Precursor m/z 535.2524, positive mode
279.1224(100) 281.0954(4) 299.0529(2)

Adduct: [2M+Na]+
Formula: C14H16N4O
Instrument: Bruker timsTOF Pro 2
Collision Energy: 40 eV
Ccs: 224.6
